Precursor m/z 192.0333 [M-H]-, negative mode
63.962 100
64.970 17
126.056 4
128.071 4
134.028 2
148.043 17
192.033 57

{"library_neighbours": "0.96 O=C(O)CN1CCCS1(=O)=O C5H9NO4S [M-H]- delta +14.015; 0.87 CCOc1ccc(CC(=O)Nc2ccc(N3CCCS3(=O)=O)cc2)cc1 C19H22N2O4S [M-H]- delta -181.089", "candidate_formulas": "C9H8ClN3 (-0.5 ppm), C6H11NO4S (-1.6 ppm), C7H4FN5O (+3.0 ppm)", "formula": "C6H11NO4S", "precursor_ion": "C6H10NO4S-", "neutral_losses": "CO2 (carbon dioxide) to 148.043; O2S (sulfur dioxide) to 128.071", "smiles": "O=C(O)CN1CCCCS1(=O)=O", "instrument": "Orbitrap ID-X", "collision_energy": "stepped or merged NCE 20/30/60"}
